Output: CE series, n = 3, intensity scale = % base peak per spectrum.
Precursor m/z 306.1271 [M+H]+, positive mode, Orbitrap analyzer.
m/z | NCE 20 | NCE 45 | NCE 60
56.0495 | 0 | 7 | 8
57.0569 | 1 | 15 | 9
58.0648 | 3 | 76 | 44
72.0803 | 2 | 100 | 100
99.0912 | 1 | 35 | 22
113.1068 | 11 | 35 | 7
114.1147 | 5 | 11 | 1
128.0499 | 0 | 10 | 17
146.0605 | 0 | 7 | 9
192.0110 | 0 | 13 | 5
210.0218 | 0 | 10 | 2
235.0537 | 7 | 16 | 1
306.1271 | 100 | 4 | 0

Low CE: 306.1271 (C15H20N3O2S+) most intense. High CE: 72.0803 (C4H10N+) most intense.
Annotate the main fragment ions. 235.0537 C11H11N2O2S+, 192.0110 C9H6NO2S+, 128.0499 C9H6N+, 114.1147 C6H14N2+, 113.1068 C6H13N2+, 99.0912 C5H11N2+, 72.0803 C4H10N+, 58.0648 C3H8N+. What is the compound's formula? C15H19N3O2S. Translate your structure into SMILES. CCN1CCN(S(=O)(=O)c2cccc3cccnc23)CC1.
